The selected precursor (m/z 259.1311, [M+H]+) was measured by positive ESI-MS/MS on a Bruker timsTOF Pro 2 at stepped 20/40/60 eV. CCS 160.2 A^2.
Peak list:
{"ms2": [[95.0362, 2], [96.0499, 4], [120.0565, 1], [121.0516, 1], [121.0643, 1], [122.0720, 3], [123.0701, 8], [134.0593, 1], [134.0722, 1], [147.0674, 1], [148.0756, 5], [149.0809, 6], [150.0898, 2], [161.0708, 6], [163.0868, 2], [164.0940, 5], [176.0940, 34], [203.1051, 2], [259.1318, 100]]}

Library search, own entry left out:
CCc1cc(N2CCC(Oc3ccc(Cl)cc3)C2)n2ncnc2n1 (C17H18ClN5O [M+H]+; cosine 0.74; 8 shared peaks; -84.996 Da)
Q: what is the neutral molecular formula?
C12H14N6O
For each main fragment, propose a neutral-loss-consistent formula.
176.0940 C8H10N5+, 164.0940 C7H10N5+, 149.0809 C7H9N4+
Molecular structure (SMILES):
CCc1cc(NCc2nocc2C)n2ncnc2n1
